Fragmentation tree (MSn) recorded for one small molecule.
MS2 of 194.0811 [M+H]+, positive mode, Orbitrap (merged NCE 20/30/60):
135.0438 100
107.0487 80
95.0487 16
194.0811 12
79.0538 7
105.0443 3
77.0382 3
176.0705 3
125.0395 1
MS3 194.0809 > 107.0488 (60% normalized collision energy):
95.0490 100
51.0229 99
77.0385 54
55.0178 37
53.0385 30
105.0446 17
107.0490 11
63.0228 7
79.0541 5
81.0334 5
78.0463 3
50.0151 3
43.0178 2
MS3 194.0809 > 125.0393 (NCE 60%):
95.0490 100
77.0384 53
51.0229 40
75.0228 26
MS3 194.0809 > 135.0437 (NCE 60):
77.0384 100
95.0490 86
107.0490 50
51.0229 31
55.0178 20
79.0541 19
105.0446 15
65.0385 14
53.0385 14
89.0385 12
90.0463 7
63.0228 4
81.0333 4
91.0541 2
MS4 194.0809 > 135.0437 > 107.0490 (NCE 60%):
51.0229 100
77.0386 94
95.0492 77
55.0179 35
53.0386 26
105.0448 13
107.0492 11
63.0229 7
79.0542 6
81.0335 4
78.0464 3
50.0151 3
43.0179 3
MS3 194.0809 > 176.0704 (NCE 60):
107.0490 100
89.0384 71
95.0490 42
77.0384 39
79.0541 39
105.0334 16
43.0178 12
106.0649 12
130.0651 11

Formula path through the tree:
C10H12NO3+ -(C3H5NO2)-> C7H7O+
C10H12NO3+ -(C2H5NO)-> C8H7O2+ -(CO)-> C7H7O+
C10H12NO3+ -(H2O)-> C10H10NO2+
formula: C10H11NO3
smiles: c1(CNC(C)=O)ccc(C(=O)O)cc1
name: 4-(acetamidomethyl)benzoic acid
